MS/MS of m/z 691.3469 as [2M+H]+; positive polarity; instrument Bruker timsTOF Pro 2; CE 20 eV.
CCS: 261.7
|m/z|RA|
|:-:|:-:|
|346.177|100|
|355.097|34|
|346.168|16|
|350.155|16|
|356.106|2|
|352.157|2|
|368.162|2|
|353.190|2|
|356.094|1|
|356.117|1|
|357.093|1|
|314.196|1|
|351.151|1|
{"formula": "C18H23N3O4"}
